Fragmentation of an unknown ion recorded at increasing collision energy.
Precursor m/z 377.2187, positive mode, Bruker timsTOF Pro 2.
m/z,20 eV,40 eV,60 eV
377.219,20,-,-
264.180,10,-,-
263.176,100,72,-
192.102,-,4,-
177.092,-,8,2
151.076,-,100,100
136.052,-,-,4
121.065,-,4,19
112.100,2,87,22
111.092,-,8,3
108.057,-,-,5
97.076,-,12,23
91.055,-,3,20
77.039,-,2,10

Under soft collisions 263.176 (C15H23N2O2+) leads; under hard collisions 151.076 (C9H11O2+) leads.
Anyone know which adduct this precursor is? [M+H]+. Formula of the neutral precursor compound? C19H28N4O4. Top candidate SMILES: COCc1noc(C(C)N2CCN(Cc3cc(OC)cc(OC)c3)CC2)n1.
